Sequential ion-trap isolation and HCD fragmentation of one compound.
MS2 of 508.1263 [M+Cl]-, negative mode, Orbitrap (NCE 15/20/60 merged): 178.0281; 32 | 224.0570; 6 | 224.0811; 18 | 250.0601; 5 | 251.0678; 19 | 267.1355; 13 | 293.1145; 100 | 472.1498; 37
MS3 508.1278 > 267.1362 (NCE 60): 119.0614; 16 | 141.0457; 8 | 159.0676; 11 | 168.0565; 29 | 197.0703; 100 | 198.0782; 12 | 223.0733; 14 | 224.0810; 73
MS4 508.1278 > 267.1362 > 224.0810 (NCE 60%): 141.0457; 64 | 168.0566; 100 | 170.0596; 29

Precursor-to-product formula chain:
C22H19ClF4N7O- -(C8H4ClF4NO)-> C14H15N6- -(C3H7)-> C11H8N6-
FORMULA: C22H19F4N7O
CLASS: Organoheterocyclic compounds > Azoles > Pyrazoles
SMILES: CC(C)n1nc(-c2ccc(NC(=O)Nc3cc(C(F)(F)F)ccc3F)cc2)c2c(N)ncnc21
NAME: AD80
